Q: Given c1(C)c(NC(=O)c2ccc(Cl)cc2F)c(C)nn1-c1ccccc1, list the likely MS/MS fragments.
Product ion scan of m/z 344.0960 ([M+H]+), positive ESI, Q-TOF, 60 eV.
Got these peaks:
major, > 30 %: 128.9908 [C6H3ClF+] / 156.9871 [C7H3ClFO+]. moderate, 5–30 %: 77.0397 / 108.9846 / 118.0661. minor, ≤ 5 %: 103.0553 / 130.0657 / 145.0767 / 169.0776 / 186.1035.
CCS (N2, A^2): 184.1
